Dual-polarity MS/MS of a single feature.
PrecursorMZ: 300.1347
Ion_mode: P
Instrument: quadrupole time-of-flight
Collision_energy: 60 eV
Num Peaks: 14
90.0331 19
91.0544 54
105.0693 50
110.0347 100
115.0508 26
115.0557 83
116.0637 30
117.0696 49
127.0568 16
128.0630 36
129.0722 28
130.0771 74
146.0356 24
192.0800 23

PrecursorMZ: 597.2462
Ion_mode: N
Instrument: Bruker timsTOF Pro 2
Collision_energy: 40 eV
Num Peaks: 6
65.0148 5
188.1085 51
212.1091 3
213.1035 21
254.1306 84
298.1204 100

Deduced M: 299.1274 from 300.1347 as [M+H]+, 299.1267 from 597.2462 as [2M-H]-.
1. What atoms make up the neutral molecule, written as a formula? C16H17N3O3
2. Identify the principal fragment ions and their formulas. from the [2M-H]- precursor, 298.1204 C16H16N3O3-, 254.1306 C15H16N3O-, 188.1085 C12H14NO-, 65.0148 C3HN2-
3. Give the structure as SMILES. c1ccccc1C1(C)CC(C(=O)Nc2cc(C(=O)O)[nH]n2)C1
